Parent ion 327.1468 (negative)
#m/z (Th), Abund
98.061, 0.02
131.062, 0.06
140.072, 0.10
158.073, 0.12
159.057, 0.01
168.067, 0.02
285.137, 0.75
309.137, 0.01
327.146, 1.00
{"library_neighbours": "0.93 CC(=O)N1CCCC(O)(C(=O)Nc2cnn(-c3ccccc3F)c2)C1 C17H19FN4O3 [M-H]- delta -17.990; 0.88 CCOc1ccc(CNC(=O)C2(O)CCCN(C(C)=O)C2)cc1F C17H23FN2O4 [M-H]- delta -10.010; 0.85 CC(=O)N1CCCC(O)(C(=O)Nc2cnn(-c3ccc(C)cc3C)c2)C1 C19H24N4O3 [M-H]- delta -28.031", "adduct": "[M-H]-", "formula": "C17H20N4O3", "fragments": "285.137 C15H17N4O2-; 158.073 C9H8N3-; 140.072 C7H10NO2-", "neutral_losses": "C2H2O (ketene) to 285.137", "smiles": "CC(=O)N1CCCC(O)(C(=O)Nc2cnn(-c3ccccc3)c2)C1", "instrument": "Bruker timsTOF Pro 2", "collision_energy": "stepped 20/40/60 eV", "ccs": "184.9"}
